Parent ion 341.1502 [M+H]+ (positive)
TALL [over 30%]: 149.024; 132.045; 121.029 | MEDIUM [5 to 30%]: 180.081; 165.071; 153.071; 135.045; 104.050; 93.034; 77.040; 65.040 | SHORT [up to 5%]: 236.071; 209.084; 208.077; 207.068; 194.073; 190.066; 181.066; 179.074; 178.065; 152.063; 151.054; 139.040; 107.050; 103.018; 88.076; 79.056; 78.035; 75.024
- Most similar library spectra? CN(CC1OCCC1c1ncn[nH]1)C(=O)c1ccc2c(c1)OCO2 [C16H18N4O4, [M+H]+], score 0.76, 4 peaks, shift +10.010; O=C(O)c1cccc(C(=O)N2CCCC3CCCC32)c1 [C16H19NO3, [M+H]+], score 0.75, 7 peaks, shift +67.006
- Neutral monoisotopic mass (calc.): 340.1423
- Which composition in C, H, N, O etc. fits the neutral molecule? C19H20N2O4
- Which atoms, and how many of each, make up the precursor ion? C19H21N2O4+
- Peaks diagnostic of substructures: 77.040 = phenyl
- Functional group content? carboxylic acid; amide; tertiary amine; benzene ring; morpholine
- Write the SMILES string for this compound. O=C(O)c1cccc(C(=O)Nc2ccccc2CN2CCOCC2)c1
- Instrument: Bruker timsTOF Pro 2
- Which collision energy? 60 eV
- Collision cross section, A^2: 182.5
